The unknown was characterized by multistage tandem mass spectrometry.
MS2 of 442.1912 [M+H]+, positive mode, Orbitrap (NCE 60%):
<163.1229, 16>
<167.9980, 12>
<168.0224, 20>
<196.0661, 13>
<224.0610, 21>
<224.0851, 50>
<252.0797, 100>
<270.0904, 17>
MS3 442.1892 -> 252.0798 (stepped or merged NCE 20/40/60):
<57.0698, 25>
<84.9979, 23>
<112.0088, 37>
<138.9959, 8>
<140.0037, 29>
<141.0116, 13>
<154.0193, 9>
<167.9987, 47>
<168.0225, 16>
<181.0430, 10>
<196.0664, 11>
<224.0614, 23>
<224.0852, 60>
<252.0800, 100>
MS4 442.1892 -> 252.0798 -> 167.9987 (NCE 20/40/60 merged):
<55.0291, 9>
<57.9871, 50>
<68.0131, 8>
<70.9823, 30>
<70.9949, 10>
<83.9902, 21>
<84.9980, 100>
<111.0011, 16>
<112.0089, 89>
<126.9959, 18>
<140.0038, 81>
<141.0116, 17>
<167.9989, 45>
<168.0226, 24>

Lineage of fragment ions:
C22H28N5O3S+ -(C11H14N2O)-> C11H14N3O2S+ -(C5H10N)-> C6H4N2O2S+
{"formula": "C22H27N5O3S", "smiles": "CC(C)CN1C(=O)CSc2cnn(CC(=O)N3CCN(c4ccccc4)CC3)c(=O)c21"}
